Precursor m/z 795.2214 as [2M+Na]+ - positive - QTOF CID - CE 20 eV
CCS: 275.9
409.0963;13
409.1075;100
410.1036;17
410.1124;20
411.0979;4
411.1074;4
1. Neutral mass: 386.1164
2. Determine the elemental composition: C18H24Cl2N2O3
